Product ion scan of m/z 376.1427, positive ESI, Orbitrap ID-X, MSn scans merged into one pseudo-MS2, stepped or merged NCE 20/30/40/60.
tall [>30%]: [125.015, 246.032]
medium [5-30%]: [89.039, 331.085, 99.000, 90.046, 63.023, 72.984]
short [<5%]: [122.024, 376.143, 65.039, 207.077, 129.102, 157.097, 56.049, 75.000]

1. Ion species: [M+H]+
2. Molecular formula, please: C19H22ClN3O3
3. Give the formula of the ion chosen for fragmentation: C19H23ClN3O3+
4. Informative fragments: 125.015 = chlorobenzyl
5. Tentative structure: CCN(CC(=O)N(C)C)C(=O)c1ccc(=O)n(Cc2ccccc2Cl)c1
